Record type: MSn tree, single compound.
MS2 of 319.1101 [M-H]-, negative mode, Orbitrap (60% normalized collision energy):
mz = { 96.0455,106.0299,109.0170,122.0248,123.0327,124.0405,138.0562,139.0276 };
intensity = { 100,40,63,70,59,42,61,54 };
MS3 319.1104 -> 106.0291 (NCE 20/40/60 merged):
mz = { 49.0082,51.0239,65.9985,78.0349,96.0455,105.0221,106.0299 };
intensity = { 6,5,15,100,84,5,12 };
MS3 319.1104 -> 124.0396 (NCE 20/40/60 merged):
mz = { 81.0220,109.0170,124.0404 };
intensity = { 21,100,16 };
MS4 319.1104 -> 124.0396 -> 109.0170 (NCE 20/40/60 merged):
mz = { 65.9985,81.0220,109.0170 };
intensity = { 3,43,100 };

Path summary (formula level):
C16H16FN2O4- -(C10H12FNO3)-> C6H4NO-
C16H16FN2O4- -(C10H10FNO2)-> C6H6NO2- -(CH3)-> C5H3NO2-
- Which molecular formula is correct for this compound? C16H17FN2O4
- Proposed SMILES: Fc1ccc(CNC(=O)Cn2cc(OC)c(=O)cc2CO)cc1
